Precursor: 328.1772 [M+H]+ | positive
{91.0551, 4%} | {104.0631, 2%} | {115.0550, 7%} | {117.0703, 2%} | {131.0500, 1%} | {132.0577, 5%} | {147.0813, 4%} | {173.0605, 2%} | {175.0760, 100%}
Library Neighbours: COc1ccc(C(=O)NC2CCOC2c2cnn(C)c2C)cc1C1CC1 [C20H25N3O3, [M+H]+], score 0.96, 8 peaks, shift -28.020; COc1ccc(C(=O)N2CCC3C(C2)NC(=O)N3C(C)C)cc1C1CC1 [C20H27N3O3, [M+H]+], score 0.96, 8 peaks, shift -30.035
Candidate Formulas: C14H30FNO2S2 (-0.8 ppm), C17H21N5O2 (+1.2 ppm), C13H27ClFN3O3 (-7.9 ppm), C15H20F3N5 (+8.7 ppm); 30 CHNOPSFCl formulas within 10 ppm
Formula: C17H21N5O2
Precursor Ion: C17H22N5O2+
Fragments: 175.0760 C11H11O2+; 147.0813 C10H11O+; 115.0550 C9H7+
Smiles: COc1ccc(C(=O)N2CCCC(c3nnn[nH]3)C2)cc1C1CC1
Instrument: Bruker timsTOF Pro 2
Collision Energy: 40 eV
Ccs: 181.7
